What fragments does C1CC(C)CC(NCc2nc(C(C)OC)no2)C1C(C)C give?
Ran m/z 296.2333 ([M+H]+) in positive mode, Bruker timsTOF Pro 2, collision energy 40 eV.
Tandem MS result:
- above 30% of base peak: 83.086 [C6H11+], 168.175 [C11H22N+], 81.070 [C6H9+], 95.086 [C7H11+]
- 5-30%: 69.070 [C5H9+], 97.102 [C7H13+], 126.128 [C8H16N+], 137.133 [C10H17+], 84.082 [C5H10N+], 79.054 [C6H7+]
- below 5%: 98.097 [C6H12N+], 112.113 [C7H14N+], 109.101 [C8H13+], 67.055 [C5H7+]
Ion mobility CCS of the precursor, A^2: 174.8
